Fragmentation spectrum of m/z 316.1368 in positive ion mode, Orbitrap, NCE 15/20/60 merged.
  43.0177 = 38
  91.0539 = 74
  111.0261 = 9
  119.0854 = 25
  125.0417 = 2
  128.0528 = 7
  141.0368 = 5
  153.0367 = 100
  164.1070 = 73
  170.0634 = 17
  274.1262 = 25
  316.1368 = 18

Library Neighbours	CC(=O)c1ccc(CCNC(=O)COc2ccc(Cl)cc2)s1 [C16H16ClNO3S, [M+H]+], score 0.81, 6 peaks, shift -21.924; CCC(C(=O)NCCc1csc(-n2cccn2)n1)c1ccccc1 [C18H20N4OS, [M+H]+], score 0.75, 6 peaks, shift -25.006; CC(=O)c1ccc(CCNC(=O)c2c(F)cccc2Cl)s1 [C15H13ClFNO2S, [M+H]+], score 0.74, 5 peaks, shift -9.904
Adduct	[M+H]+
Neutral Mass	315.1293
Candidate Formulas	C18H21NO2S (+0.7 ppm), C10H17N7O5 (+1.3 ppm), C12H27Cl2N3S (-2.4 ppm); 18 CHNOPSFCl formulas within 5 ppm
Formula	C18H21NO2S
Precursor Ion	C18H22NO2S+
Fragments	274.1262 C16H20NOS+; 170.0634 C8H12NOS+; 164.1070 C10H14NO+; 153.0367 C8H9OS+; 119.0854 C9H11+; 111.0261 C6H7S+; 91.0539 C7H7+; 43.0177 C2H3O+
Diagnostic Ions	91.0539 = benzyl/tropylium
Smiles	c1cccc(C(CC)C(=O)NCCc2ccc(C(C)=O)s2)c1
